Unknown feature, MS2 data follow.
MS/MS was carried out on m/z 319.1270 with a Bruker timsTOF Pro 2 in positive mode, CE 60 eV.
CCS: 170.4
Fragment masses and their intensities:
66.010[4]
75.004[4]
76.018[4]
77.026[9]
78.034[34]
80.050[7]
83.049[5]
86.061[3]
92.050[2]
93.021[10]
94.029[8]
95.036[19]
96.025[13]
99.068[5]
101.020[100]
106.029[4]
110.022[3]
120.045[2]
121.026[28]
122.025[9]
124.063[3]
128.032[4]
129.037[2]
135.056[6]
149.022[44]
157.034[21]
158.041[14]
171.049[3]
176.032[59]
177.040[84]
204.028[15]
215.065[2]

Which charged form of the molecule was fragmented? [M+H]+
Formula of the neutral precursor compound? C14H17F3N2O3
Present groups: amide, pyridine, trifluoromethyl
Give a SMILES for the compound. c1cnc(OCC(F)(F)F)cc1C(=O)N(C)CC1CCCO1
